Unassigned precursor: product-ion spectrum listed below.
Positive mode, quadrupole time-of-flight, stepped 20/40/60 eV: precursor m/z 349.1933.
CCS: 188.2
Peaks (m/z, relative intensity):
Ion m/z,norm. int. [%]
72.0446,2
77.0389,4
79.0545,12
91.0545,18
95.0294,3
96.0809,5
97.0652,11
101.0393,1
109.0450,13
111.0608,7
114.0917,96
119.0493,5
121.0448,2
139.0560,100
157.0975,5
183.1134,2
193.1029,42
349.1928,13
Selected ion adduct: [M+H]+. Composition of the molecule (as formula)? C19H25FN2O3. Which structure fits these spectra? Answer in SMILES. C1(NC(=O)NC(C)c2ccc(OCC3CC3)c(F)c2)CC2CCC1O2.
